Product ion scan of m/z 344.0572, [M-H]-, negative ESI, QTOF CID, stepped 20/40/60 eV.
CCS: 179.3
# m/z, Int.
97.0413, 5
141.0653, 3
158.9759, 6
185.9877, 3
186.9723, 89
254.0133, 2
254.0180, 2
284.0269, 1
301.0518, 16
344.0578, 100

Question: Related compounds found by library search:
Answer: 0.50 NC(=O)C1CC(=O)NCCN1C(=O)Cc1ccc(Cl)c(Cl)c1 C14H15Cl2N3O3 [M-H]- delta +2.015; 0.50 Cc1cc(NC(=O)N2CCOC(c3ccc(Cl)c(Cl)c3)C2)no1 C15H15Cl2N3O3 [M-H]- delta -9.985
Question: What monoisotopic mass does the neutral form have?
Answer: 345.0647
Question: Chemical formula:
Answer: C14H17Cl2N3O3
Question: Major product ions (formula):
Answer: 301.0518 C13H15Cl2N2O2-, 186.9723 C8H5Cl2O-, 158.9759 C7H5Cl2-
Question: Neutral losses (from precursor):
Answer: CHNO (isocyanic acid) to 301.0518
Question: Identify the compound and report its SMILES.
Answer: CC(C(=O)NC(N)=O)N1CCOC(c2ccc(Cl)c(Cl)c2)C1
